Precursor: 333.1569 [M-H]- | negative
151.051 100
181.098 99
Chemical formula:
C16H22N4O4
Any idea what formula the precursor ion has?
C16H21N4O4-
Report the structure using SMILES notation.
COC(=O)c1cccc(NC(=O)CNC2(C(N)=O)CCCCC2)n1
MS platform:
Orbitrap ID-X
CE:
NCE 15%
